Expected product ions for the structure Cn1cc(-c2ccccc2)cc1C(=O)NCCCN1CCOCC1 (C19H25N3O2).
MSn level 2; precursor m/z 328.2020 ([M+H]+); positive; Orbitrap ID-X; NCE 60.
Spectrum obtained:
100.075 (3.1%) C5H10NO+
129.070 (2.8%)
156.081 (10.6%) C11H10N+
158.096 (2.9%) C11H12N+
171.113 (5.4%) C8H15N2O2+
184.076 (100.0%) C12H10NO+
241.134 (3.3%) C15H17N2O+
